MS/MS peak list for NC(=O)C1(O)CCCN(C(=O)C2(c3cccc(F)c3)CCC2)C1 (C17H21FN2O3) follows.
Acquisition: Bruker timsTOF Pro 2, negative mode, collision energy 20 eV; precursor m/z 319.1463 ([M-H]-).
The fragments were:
- 141.065 : 7 [C6H9N2O2-]
- 141.068 : 12
- 169.065 : 2 [C12H9O-]
- 219.094 : 14 [C12H12FN2O-]
- 230.063 : 13
- 274.053 : 25
- 274.125 : 60 [C16H17FNO2-]
- 319.147 : 100 [C17H20FN2O3-]
CCS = 183.5
